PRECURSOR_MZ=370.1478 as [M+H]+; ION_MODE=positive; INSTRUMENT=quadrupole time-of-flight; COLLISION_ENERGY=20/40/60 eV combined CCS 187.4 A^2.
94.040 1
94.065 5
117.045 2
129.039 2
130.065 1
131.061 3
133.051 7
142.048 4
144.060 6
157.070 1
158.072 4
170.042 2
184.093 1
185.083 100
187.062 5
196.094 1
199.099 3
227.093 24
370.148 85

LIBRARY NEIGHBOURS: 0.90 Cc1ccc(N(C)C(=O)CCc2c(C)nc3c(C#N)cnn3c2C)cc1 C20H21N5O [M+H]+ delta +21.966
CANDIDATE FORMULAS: C19H17F2N5O (+1.1 ppm), C13H24F5NO3S (+2.2 ppm), C12H20N9O3P (-5.8 ppm); 81 CHNOPSFCl formulas within 10 ppm
FORMULA: C19H17F2N5O
FRAGMENTS: 227.093 C12H11N4O+; 158.072 C9H8N3+; 142.048 C7H6F2N+
SMILES: Cc1nc2c(C#N)cnn2c(C)c1CCC(=O)N(C)c1cc(F)ccc1F
